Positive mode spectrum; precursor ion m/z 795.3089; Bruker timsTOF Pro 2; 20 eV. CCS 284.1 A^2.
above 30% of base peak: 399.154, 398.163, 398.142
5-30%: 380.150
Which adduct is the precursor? [2M+H]+. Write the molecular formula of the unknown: C22H23NO6. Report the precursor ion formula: C44H47N2O12+. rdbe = 12. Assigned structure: COc1cc2c(cc1OC)C(CC(=O)O)N(C(=O)C1Cc3ccccc3O1)CC2. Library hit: 2-[2-(2,3-dihydro-1-benzofuran-2-carbonyl)-6,7-dimethoxy-1,2,3,4-tetrahydroisoquinolin-1-yl]acetic acid.
